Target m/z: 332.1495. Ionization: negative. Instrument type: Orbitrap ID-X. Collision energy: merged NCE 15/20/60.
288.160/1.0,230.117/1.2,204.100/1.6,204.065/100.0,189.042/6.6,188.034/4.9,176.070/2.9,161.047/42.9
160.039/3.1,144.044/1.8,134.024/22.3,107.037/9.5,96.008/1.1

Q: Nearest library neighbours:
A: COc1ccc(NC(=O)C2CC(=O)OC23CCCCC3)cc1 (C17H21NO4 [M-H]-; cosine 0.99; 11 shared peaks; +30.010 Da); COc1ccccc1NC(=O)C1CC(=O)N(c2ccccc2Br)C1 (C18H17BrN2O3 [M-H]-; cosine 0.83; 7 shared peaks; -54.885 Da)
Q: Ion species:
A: [M-H]-
Q: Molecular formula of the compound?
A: C18H23NO5
Q: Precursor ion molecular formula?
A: C18H22NO5-
Q: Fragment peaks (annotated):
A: 204.065 C11H10NO3-, 134.024 C7H4NO2-, 107.037 C6H5NO-
Q: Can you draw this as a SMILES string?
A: COc1ccc(NC(=O)C2CC(=O)OC23CCOC(C)(C)C3)cc1
